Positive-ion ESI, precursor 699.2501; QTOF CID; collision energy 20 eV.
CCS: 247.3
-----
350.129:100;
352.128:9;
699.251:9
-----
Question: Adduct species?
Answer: [2M+H]+
Question: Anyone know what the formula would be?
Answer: C15H19N5O3S
Question: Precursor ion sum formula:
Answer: C30H39N10O6S2+
